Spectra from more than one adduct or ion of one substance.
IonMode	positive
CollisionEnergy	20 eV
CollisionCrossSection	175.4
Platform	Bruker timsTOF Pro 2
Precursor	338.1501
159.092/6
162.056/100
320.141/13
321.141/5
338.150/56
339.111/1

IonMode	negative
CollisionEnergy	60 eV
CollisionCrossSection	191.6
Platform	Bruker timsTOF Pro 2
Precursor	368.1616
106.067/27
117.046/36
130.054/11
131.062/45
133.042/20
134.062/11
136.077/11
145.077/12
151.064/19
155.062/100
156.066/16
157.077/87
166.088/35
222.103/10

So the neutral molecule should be 369.1690 from 338.1501 as [M+H-CH3OH]+, 369.1689 from 368.1616 as [M-H]-.
Assigned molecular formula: C20H23N3O4. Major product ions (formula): from the [M-H]- precursor, 166.088 C9H12NO2-, 157.077 C10H9N2-, 155.062 C10H7N2-, 131.062 C8H7N2-, 117.046 C7H5N2-. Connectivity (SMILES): CCc1[nH]c(C(=O)Nc2ccccc2N2CCCC2=O)c(C)c1C(=O)OC.
